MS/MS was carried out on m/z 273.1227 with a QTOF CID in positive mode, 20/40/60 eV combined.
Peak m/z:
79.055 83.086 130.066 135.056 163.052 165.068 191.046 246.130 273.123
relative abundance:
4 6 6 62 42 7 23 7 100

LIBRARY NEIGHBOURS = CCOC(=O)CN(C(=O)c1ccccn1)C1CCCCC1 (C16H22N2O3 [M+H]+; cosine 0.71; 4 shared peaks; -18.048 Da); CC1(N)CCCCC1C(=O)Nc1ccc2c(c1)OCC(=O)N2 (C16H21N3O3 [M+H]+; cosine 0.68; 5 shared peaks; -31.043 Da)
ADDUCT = [M+H-NH3]+
NEUTRAL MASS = 289.1426
FORMULA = C15H19N3O3
FRAGMENTS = 191.046 C9H7N2O3+, 165.068 C8H9N2O2+, 163.052 C8H7N2O2+, 135.056 C7H7N2O+, 130.066 C9H8N+, 83.086 C6H11+, 79.055 C6H7+
SMILES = C1Oc2cc(NC(=O)C3CCCC(N)C3)ccc2NC1=O
